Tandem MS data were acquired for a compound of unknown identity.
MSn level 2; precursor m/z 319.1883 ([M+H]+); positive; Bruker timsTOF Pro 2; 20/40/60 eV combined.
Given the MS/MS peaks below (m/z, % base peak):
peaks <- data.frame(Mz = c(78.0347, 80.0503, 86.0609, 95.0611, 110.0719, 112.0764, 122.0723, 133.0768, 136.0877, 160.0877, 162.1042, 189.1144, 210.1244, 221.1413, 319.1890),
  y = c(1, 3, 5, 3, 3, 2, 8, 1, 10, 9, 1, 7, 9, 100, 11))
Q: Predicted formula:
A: C15H22N6O2
Q: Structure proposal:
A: CCc1nc(CN2CC(OC)CC2c2nc(C3CC3)n[nH]2)no1
